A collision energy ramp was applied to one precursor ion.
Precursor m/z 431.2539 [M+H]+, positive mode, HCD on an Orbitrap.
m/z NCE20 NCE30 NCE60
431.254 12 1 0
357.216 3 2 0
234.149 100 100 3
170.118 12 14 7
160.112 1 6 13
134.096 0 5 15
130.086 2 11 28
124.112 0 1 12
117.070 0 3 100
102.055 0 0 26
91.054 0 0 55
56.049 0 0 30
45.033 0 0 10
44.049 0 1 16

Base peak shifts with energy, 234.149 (C14H20NO2+) first, then 117.070 (C9H9+) at the top of the ramp.
Major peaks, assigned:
234.149 C14H20NO2+; 170.118 C9H16NO2+; 160.112 C11H14N+; 134.096 C9H12N+; 130.086 C6H12NO2+; 124.112 C8H14N+; 117.070 C9H9+; 102.055 C4H8NO2+
What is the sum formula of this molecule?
C24H34N2O5
What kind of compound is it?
Amino acids, peptides, and analogues
Structure, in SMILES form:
CCOC(=O)C(CCc1ccccc1)NC(C)C(=O)N1C(C(=O)O)CC2CCCCC21
Name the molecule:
trandolapril
